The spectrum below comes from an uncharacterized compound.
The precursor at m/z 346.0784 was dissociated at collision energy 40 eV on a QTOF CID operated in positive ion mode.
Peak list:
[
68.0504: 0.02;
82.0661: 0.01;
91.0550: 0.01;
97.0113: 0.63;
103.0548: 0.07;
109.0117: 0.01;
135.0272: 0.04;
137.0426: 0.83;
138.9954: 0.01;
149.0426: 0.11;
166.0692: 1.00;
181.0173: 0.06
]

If [M+H]+ is correct, the neutral compound is 346.0784 - 1.0073 = 345.0711 Da.
Mass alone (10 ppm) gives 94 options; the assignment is C17H16ClN3OS, error +2.5 ppm, RDBE 11.
How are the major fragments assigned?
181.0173 C8H6ClN2O+, loss of C9H11NS
166.0692 C9H12NS+, loss of C8H5ClN2O
149.0426 C9H9S+, loss of C8H8ClN3O
137.0426 C8H9S+, loss of C9H8ClN3O
135.0272 C8H7S+, loss of C9H10ClN3O
97.0113 C5H5S+, loss of C12H12ClN3O
Substructure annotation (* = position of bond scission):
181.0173 *c1nnc(-c2ccc(Cl)cc2)o1
166.0692 *CN1CCCC1c1ccsc1
137.0426 *CCCC(*)c1ccsc1
135.0272 *CCCC(*)c1ccsc1
The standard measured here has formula C17H16ClN3OS and structure Clc1ccc(-c2nnc(CN3CCCC3c3ccsc3)o2)cc1.
